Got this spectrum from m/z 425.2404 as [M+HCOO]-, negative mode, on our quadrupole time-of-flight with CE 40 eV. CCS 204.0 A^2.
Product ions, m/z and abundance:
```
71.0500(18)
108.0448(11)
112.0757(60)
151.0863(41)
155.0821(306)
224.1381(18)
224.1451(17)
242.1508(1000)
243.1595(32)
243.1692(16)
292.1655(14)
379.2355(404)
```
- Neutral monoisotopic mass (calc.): 380.2424
- Precursor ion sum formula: C20H33N4O6-
- Which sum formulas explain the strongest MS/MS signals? 379.2355 C19H31N4O4-, 242.1508 C11H20N3O3-, 155.0821 C7H11N2O2-, 151.0863 C8H11N2O-, 112.0757 C6H10NO-
- Calculated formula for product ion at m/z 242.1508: C11H20N3O3-
- Losses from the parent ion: CH2O2 (formic acid from the adduct) to 379.2355
- What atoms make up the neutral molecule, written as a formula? C19H32N4O4
- Rings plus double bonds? 6
- Which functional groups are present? lactam, tertiary amine, urea, piperidine, morpholine
- What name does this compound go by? 1-{[4-(morpholin-4-yl)oxan-4-yl]methyl}-3-(3-oxo-octahydroindolizin-1-yl)urea
- Structural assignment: O=C(NCC1(N2CCOCC2)CCOCC1)NC1CC(=O)N2CCCCC12
